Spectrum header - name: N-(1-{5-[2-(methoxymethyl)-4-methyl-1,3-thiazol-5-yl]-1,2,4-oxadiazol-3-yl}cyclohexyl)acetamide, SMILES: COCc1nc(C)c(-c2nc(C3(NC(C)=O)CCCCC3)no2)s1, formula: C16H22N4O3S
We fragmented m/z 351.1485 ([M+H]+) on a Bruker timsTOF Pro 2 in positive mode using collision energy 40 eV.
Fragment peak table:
292.1128:13 = C14H18N3O2S+;170.0276:100;142.0329:12 = C6H8NOS+;139.0093:5;108.0813:3 = C7H10N+;98.0969:30 = C6H12N+;98.0605:38 = C5H8NO+;81.0706:9 = C6H9+
Collision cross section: 182.6
